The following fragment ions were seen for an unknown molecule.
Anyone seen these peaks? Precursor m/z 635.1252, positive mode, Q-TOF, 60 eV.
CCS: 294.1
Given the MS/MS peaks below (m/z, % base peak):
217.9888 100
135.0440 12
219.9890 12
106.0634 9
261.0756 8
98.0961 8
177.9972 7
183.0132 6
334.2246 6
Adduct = [2M+Na]+
Neutral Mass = 306.0674
Precursor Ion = C28H28N4NaO8S2+
Formula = C14H14N2O4S
Groups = carboxylic acid, amide, piperidine, thiophene
Name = 1-[5-(thiophen-2-yl)-1,3-oxazole-4-carbonyl]piperidine-2-carboxylic acid
Smiles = O=C(O)C1CCCCN1C(=O)c1ncoc1-c1cccs1
